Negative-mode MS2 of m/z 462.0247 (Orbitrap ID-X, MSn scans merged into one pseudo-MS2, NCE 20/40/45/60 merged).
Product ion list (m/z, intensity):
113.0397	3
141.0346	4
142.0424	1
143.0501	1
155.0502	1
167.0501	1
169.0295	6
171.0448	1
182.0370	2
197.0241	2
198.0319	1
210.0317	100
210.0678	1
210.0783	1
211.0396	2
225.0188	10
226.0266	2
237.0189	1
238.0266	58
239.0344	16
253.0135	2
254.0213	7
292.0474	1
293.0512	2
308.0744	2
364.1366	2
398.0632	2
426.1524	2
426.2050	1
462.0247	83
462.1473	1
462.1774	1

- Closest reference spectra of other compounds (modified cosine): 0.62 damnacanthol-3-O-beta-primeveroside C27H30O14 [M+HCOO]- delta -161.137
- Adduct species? [M-H]-
- Formulas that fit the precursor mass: C20H5ClF3N9 (+2.4 ppm), C19H14F5NO3S2 (-3.3 ppm), C21H12F3NO6S (-3.8 ppm), C17H18ClNO10S (-4.4 ppm), C11H17ClF3NO13 (-4.5 ppm); 206 CHNOPSFCl formulas within 5 ppm
- What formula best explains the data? C21H12F3NO6S
- Which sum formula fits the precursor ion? C21H11F3NO6S-
- how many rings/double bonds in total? 15
- Which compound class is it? Benzenoids > Anthracenes > Anthraquinones
- What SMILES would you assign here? O=C1c2ccccc2C(=O)c2c1cc(S(=O)(=O)Nc1ccc(C(F)(F)F)cc1)c(O)c2O
